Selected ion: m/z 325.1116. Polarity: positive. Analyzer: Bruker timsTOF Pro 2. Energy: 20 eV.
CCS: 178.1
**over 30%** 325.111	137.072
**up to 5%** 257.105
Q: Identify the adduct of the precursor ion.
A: [M+H]+
Q: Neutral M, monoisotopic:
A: 324.1034
Q: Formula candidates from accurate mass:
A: C14H14F2N4O3 (+2.9 ppm), C16H20O5S (+3.6 ppm), C10H18F5N2O2P (+5.3 ppm); 62 CHNOPSFCl formulas within 10 ppm
Q: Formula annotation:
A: C14H14F2N4O3
Q: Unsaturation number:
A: 9
Q: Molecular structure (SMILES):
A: O=C(NCc1cc2n(n1)CCCO2)c1ccnc(OC(F)F)c1
Q: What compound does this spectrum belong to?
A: 2-(difluoromethoxy)-N-({5H,6H,7H-pyrazolo[3,2-b][1,3]oxazin-2-yl}methyl)pyridine-4-carboxamide
